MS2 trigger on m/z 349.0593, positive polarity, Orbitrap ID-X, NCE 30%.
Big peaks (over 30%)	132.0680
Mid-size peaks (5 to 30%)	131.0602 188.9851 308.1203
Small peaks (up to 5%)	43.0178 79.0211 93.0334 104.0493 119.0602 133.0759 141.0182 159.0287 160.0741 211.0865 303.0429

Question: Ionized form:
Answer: [M+H]+
Question: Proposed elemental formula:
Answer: C14H12N4O5S
Question: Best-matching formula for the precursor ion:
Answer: C14H13N4O5S+
Question: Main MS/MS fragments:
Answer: 188.9851 C6H5O5S+; 160.0741 C8H8N4+
Question: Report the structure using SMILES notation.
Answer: Cc1oc(C(=O)O)cc1S(=O)(=O)Nc1ccccc1-n1ccnn1
